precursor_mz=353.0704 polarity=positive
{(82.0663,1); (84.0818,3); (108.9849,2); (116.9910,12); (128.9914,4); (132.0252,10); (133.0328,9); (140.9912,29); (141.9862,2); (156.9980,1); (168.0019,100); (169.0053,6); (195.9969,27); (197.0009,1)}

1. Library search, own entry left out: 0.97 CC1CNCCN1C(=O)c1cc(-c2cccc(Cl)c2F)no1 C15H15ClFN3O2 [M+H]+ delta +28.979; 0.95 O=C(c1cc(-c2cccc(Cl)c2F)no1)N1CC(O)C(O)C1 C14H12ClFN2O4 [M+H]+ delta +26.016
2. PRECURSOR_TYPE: [M+H]+
3. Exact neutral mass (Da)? 352.0626
4. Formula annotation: C16H14ClFN2O4
5. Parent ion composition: C16H15ClFN2O4+
6. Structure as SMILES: CC1(C(=O)O)CCN(C(=O)c2cc(-c3cccc(Cl)c3F)no2)C1
7. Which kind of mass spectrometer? Bruker timsTOF Pro 2
8. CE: 60 eV
9. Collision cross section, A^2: 182.2
